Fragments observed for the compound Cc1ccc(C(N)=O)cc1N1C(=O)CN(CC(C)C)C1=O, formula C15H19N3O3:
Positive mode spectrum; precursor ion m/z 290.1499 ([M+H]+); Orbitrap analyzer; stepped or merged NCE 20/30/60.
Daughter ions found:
HIGH [over 30%] | 273.123
MID [5 to 30%] | 161.071, 118.065, 146.060, 57.070, 160.039, 91.054
LOW [up to 5%] | 290.150
